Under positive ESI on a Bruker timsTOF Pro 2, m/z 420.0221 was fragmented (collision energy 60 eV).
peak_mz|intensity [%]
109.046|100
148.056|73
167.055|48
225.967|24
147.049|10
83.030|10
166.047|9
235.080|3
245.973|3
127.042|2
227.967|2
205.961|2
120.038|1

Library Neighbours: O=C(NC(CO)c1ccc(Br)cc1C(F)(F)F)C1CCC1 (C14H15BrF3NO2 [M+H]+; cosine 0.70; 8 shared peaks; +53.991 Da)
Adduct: [M+H]+
Neutral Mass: 419.0144
Formula: C17H14BrF4NO2
Smiles: C(C(=O)NC(CO)c1ccc(Br)cc1C(F)(F)F)c1ccc(F)cc1
